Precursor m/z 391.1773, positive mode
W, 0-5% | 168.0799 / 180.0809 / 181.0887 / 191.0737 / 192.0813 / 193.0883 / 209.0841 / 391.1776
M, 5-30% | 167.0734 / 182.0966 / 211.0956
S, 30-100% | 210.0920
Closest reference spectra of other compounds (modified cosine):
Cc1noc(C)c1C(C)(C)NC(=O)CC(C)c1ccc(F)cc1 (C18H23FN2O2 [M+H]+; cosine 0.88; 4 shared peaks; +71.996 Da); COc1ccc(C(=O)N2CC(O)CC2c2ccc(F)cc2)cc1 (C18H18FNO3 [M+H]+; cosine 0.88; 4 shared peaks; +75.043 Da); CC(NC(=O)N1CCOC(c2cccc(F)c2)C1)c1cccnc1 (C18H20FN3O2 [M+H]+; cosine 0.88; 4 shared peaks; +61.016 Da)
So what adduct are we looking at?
[M+H]+
State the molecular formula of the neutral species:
C22H22N4O3
Fragment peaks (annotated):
210.0920 C14H12NO+; 182.0966 C13H12N+; 167.0734 C12H9N+
Structure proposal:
C(c1cccnc1)(c1ccc2c(c1)CCO2)N(CC)C(=O)c1cc2n(n1)CCO2
Instrument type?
Bruker timsTOF Pro 2
Which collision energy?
20/40/60 eV combined
CCS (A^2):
202.2
